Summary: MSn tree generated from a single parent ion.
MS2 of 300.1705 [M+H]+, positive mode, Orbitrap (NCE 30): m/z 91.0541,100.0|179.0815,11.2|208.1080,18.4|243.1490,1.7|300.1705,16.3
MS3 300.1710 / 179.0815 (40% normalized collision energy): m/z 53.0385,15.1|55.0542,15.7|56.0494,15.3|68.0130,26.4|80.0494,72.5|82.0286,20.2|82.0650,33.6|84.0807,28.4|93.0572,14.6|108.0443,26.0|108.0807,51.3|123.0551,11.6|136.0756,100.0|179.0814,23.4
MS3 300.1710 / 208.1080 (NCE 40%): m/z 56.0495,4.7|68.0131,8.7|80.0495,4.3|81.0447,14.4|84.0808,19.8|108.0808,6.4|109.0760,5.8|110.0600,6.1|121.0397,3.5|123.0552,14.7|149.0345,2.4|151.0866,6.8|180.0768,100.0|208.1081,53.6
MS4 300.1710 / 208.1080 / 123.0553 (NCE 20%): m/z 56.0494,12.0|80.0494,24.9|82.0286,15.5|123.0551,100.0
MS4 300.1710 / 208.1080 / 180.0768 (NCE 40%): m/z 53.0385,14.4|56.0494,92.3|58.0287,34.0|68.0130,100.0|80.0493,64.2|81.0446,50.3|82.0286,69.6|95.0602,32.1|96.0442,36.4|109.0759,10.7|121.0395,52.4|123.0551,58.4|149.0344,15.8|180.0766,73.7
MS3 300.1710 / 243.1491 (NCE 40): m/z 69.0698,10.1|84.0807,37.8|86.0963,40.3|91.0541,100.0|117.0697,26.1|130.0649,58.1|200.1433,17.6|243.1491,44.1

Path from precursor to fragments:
C17H22N3O2+, minus C8H11N gives C9H11N2O2+
C17H22N3O2+, minus C7H8 gives C10H14N3O2+, minus C4H7NO gives C6H7N2O+
C17H22N3O2+, minus C7H8 gives C10H14N3O2+, minus C2H4 gives C8H10N3O2+
C17H22N3O2+, minus C2H3NO gives C15H19N2O+
1. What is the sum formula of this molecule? C17H21N3O2
2. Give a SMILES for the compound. Cn1c(=O)cc(N2CCCCC2)n(Cc2ccccc2)c1=O
3. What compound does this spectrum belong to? 1-benzyl-3-methyl-6-piperidin-1-ylpyrimidine-2,4-dione
